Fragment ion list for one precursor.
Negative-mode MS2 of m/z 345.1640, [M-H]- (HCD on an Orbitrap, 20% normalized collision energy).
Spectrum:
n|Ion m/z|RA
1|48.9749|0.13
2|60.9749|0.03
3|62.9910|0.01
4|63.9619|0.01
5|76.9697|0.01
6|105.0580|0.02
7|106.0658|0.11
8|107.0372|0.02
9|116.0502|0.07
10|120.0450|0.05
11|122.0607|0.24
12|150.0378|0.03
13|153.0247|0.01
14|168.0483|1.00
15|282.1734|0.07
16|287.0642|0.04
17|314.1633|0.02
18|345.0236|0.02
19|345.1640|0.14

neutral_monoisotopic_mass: 346.1715. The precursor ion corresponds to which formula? C19H25N2O2S-. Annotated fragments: 282.1734 C18H22N2O-; 168.0483 C8H10NOS-; 150.0378 C8H8NS-; 122.0607 C7H8NO-; 120.0450 C7H6NO-; 116.0502 C8H6N-; 106.0658 C7H8N-; 48.9749 HOS-. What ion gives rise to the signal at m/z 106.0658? C7H8N-. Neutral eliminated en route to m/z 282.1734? CH3OS. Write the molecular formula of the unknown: C19H26N2O2S. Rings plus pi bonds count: 8. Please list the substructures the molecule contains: urea; benzene ring. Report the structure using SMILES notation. O=C(Nc1ccccc1C[S+](C)[O-])NC1CC2CC1C1CCCC21.
